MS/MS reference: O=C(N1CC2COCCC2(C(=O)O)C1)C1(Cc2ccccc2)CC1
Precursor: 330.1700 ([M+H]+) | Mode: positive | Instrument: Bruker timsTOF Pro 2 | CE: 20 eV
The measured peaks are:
117.0706:2[C9H9+] 126.0918:8[C7H12NO+] 131.0859:19[C10H11+] 159.0808:100[C11H11O+] 170.0818:3[C8H12NO3+] 198.0766:12[C9H12NO4+] 284.1648:2[C18H22NO2+] 330.1707:81[C19H24NO4+]
Ion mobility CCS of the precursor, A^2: 174.7
